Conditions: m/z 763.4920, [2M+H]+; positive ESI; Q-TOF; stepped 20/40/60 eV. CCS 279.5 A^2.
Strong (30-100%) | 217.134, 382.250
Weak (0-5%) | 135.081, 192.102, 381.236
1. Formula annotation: C23H31N3O2
2. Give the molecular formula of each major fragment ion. 382.250 C23H32N3O2+, 217.134 C13H17N2O+, 135.081 C9H11O+
3. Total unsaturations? 10
4. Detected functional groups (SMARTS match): amide, methoxy, tertiary amine, aniline nitrogen, benzene ring, piperazine
5. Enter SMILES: CCN1CCN(c2ccc(C(=O)N(C)CCc3ccccc3OC)cc2)CC1
6. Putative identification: 4-(4-ethylpiperazin-1-yl)-N-[2-(2-methoxyphenyl)ethyl]-N-methylbenzamide
